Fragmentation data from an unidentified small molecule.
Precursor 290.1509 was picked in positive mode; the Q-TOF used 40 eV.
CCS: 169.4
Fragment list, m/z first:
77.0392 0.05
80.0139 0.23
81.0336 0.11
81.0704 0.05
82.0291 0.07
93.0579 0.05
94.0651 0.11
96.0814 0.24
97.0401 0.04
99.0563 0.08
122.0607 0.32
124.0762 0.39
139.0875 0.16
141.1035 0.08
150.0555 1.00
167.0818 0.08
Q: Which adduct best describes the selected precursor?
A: [M+H]+
Q: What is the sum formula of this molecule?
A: C15H19N3O3
Q: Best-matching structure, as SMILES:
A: O=C1NCC2C1CCCN2C(=O)c1onc2c1CCCC2
